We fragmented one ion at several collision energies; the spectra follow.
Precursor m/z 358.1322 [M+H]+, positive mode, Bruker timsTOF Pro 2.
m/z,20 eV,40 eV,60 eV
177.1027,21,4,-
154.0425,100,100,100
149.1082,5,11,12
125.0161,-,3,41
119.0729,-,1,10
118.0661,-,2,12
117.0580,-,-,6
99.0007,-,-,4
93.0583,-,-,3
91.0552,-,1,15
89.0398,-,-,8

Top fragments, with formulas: 177.1027 C10H13N2O+; 154.0425 C8H9ClN+; 125.0161 C7H6Cl+; 118.0661 C8H8N+; 91.0552 C7H7+
Anyone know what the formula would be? C19H20ClN3O2
Output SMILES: Cc1c(Cl)cccc1NCC(=O)N1c2ccccc2NC(=O)C1(C)C
